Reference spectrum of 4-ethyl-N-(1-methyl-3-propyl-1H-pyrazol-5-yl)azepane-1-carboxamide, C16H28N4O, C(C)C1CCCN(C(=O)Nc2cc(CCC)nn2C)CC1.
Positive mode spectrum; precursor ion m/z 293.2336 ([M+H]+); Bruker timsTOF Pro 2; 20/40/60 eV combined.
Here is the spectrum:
Mass & I(rel) & Annotation \\
96.0564 & 0.02 & C4H6N3+ \\
122.0359 & 0.04 & C5H4N3O+ \\
124.0515 & 0.27 & C5H6N3O+ \\
128.1443 & 0.20 & C8H18N+ \\
137.0592 & 0.05 & C6H7N3O+ \\
166.0986 & 1.00 & C8H12N3O+ \\
293.2340 & 0.22 & C16H29N4O+ \\
